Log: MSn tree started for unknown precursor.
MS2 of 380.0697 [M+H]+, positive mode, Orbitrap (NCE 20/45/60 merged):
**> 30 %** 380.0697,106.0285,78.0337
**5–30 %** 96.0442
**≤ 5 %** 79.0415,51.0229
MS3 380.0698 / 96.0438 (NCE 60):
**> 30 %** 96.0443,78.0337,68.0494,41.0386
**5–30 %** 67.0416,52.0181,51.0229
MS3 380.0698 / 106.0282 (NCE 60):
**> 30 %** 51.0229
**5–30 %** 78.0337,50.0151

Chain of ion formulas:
C19H14N3O4S+, minus C14H8N2O3S gives C5H6NO+
C19H14N3O4S+, minus C13H10N2O3S gives C6H4NO+
Q: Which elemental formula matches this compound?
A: C19H13N3O4S
Q: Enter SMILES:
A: O=C(Oc1ccc(NC2=NS(=O)(=O)c3ccccc32)cc1)c1cccnc1
